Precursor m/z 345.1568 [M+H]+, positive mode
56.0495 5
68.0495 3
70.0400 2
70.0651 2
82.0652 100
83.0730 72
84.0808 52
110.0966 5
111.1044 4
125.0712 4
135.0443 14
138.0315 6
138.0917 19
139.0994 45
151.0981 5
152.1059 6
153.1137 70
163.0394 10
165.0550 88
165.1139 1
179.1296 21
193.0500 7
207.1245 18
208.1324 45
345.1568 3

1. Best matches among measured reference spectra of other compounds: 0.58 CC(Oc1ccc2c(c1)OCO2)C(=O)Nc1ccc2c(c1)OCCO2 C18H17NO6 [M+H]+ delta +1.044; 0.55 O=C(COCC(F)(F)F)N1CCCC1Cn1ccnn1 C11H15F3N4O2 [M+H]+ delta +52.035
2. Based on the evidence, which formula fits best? C17H20N4O4
3. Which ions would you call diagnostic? 84.0808 = tetrahydropyridinium (piperidine type)
4. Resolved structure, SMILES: CC(Oc1ccc2c(c1)OCO2)C(=O)N1CCC(n2nccn2)CC1
5. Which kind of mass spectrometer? Orbitrap ID-X
6. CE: NCE 30
